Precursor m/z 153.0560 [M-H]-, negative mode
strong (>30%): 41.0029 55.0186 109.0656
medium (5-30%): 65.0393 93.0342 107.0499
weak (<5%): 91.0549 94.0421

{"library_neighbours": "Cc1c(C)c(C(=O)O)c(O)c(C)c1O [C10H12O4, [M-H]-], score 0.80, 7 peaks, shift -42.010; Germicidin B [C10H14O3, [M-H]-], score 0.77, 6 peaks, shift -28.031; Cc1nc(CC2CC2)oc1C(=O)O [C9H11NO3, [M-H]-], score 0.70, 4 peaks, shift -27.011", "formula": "C8H10O3", "class": "Pyrans / Pyranones and derivatives", "smiles": "Cc1oc(=O)c(C)c(O)c1C", "instrument": "Orbitrap ID-X", "collision_energy": "NCE 60"}
